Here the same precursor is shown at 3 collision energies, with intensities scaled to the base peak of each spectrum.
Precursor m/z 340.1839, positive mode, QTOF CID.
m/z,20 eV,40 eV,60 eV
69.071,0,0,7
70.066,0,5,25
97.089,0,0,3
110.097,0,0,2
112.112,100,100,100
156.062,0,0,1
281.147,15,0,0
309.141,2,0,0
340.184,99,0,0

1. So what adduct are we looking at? [M+H]+
2. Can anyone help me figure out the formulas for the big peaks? 281.147 C15H19F2N2O+; 112.112 C7H14N+; 70.066 C4H8N+
3. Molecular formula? C17H23F2N3O2
4. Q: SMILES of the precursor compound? CNC(=O)C(NC(=O)CN1CCC(C)CC1)c1ccc(F)c(F)c1
